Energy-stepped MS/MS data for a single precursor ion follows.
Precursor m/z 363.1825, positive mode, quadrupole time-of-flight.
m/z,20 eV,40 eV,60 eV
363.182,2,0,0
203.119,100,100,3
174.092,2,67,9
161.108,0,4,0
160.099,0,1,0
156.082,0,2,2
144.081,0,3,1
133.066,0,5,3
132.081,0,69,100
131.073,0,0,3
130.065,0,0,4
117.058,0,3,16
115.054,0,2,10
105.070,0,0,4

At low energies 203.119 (C12H15N2O+) dominates the spectrum; 132.081 (C9H10N+) does so at high energies.
Which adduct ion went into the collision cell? [M+H]+
Fragment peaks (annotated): 203.119 C12H15N2O+, 174.092 C11H12NO+, 132.081 C9H10N+, 117.058 C8H7N+, 115.054 C9H7+
Provide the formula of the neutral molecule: C21H22N4O2
What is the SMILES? CC(=O)Nc1cccc2c1CCN(Cc1nc(-c3cccc(C)c3)no1)C2
